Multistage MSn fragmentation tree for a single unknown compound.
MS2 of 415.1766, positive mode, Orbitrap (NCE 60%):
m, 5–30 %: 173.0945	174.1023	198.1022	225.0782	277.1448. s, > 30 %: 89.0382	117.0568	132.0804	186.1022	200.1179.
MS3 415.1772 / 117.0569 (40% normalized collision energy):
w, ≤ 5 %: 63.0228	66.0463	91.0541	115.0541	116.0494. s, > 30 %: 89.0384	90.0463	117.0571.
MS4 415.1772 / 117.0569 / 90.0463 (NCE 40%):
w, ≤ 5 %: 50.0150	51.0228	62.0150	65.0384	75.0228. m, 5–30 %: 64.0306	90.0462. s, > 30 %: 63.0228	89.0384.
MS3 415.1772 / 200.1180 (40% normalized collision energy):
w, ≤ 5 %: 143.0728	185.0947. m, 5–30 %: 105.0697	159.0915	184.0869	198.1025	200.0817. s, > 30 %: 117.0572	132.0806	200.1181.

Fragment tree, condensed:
C24H23N4O3+, minus C12H9NO3 gives C12H14N3+
Which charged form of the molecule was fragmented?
[M+H]+
Which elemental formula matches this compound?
C24H22N4O3
Which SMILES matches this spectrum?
Cc1ccc(-n2ccnc2N2CCN(C(=O)c3cc(=O)c4ccccc4o3)CC2)cc1
